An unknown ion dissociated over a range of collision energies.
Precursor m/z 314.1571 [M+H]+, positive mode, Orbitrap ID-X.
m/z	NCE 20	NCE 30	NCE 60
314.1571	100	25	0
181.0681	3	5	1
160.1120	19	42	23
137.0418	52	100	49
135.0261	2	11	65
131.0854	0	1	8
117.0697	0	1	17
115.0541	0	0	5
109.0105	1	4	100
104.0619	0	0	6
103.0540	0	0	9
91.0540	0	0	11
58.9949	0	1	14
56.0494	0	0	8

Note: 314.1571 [C19H24NOS+] is the top peak at low CE, replaced by 109.0105 [C6H5S+] once the energy is high.
Formula: C19H23NOS
Name: 2-(3,4-dihydro-2(1H)-isoquinolinyl)ethyl 2-(phenylsulfanyl)ethyl ether
Smiles: c1ccc(SCCOCCN2CCc3ccccc3C2)cc1
